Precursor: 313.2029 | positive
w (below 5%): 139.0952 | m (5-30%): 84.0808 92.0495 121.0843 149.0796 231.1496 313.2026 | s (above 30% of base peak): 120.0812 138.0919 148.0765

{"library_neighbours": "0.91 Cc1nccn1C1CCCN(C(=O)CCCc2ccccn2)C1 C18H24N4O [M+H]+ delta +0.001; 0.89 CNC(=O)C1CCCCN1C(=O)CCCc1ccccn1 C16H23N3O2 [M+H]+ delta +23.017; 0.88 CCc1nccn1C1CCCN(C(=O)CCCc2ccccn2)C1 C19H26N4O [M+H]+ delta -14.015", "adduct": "[M+H]+", "candidate_formulas": "C18H24N4O (+2.0 ppm), C18H32S2 (+3.5 ppm), C12H26F2N4O3 (-5.4 ppm), C15H30F2O2S (+6.9 ppm), C12H29ClN4O3 (+9.0 ppm); 20 CHNOPSFCl formulas within 10 ppm", "formula": "C18H24N4O", "fragments": "148.0765 C9H10NO+, 138.0919 C8H12NO+, 120.0812 C8H10N+", "groups": "amide, pyridine, pyrrolidine, pyrazole", "smiles": "Cc1cnn(CC2CCCN2C(=O)CCCc2ccccn2)c1", "instrument": "Bruker timsTOF Pro 2", "collision_energy": "stepped 20/40/60 eV", "ccs": "170.8"}
